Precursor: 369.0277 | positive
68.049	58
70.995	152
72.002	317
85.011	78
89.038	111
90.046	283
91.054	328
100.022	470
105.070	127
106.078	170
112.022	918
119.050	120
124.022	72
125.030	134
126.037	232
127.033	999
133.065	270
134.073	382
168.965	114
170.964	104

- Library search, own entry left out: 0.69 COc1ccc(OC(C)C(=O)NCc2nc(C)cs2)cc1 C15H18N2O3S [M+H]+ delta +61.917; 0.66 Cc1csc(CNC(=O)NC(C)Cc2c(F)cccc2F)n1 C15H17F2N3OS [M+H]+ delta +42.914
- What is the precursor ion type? [M+H]+
- What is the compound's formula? C15H17BrN2O2S
- Assign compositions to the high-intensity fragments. 134.073 C9H10O+, 133.065 C9H9O+, 127.033 C5H7N2S+, 112.022 C5H6NS+, 106.078 C8H10+, 100.022 C4H6NS+, 91.054 C7H7+, 90.046 C7H6+
- Canonical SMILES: Cc1ccc(OC(C)C(=O)NCc2nc(C)cs2)c(Br)c1
- MS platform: Bruker timsTOF Pro 2
- Collision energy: 60 eV
- Collision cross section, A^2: 176.7
